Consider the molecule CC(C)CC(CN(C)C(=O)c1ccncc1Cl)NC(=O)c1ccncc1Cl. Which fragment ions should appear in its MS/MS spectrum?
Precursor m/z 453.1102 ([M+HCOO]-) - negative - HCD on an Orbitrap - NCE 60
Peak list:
| mz | relative abundance | Annotation |
| :--- | :--- | :--- |
| 169.017 | 41 | C7H6ClN2O- |
| 111.995 | 999 | C5H3ClN- |
| 44.998 | 238 |  |
| 41.998 | 120 | CNO- |
